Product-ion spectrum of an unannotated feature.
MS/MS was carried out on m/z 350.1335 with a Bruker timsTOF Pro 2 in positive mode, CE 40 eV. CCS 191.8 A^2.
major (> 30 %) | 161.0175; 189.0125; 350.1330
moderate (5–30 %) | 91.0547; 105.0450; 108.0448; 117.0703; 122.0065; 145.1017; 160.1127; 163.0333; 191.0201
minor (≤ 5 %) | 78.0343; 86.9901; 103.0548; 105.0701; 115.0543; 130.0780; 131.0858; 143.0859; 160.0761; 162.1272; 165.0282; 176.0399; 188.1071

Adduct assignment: [M+H]+. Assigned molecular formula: C20H19N3OS. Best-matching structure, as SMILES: C1CN(C(=O)c2cnc(-c3ccccn3)s2)CCC1c1ccccc1. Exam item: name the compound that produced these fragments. 2-[5-(4-phenylpiperidine-1-carbonyl)-1,3-thiazol-2-yl]pyridine.
